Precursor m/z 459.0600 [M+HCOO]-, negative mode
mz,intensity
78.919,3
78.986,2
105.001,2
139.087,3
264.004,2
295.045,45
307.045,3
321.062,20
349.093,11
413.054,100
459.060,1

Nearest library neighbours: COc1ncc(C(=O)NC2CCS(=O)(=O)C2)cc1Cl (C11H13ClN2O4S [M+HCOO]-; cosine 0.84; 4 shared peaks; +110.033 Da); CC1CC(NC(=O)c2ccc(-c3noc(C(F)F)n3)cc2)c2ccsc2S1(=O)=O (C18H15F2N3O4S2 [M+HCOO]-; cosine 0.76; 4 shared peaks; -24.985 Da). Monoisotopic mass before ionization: 414.0613. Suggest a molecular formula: C17H23BrN2O3S. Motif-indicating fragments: 78.919 = bromide. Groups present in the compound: amide; sulfone; tertiary amine; benzene ring; aryl bromide. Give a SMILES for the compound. C1CN(CC(=O)NC2(c3ccc(Br)cc3)CCCC2)CCS1(=O)=O. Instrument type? Bruker timsTOF Pro 2. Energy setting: 20/40/60 eV combined. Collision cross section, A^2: 197.0.
